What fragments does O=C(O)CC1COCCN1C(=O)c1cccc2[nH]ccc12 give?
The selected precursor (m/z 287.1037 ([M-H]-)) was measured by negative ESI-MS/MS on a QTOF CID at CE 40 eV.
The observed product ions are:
243.1146:117 203.0821:26 201.0671:178 185.0727:771 183.0567:122 171.0561:51 160.0425:25 158.0603:27 155.0615:999 144.0667:80 142.0657:23 141.0456:399 116.0499:421 115.0422:142
CCS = 163.8
